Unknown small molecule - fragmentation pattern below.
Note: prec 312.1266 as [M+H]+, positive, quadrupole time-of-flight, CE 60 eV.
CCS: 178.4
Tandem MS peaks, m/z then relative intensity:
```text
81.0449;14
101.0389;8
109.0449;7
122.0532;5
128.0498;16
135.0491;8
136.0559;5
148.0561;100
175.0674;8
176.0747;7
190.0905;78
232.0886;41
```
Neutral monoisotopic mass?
311.1182
Formula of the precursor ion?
C16H15FN5O+
Write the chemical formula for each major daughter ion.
232.0886 C12H11FN3O+; 190.0905 C11H11FN2+; 176.0747 C10H9FN2+; 175.0674 C10H8FN2+; 136.0559 C8H7FN+; 135.0491 C8H6FN+; 109.0449 C7H6F+; 81.0449 C4H5N2+
Notable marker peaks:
109.0449 = fluorobenzyl
Molecular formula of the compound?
C16H14FN5O
Rings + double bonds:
12
Can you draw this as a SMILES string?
Cc1nccn1-c1ccc(CNC(=O)c2ncccn2)cc1F
